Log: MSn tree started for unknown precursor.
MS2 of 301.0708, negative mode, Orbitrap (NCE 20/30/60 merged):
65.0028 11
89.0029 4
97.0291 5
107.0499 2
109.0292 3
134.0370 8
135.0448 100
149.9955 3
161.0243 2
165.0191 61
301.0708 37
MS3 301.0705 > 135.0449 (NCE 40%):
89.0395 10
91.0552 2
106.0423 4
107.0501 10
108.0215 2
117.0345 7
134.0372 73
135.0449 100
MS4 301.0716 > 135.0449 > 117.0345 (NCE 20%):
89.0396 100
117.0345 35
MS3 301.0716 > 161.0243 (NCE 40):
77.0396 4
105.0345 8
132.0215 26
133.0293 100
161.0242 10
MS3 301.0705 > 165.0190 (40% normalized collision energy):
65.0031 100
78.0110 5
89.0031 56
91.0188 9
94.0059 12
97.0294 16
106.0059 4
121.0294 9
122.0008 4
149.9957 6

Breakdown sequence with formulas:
C16H13O6- -(C8H6O4)-> C8H7O2- -(H2O)-> C8H5O-
C16H13O6- -(C7H8O3)-> C9H5O3-
C16H13O6- -(C8H8O2)-> C8H5O4-
Question: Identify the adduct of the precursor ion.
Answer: [M-H]-
Question: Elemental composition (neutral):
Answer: C16H14O6
Question: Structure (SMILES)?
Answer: COc1cc(O)c2c(c1)OC(c1cc(O)cc(O)c1)CC2=O
Question: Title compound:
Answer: Blumeatin
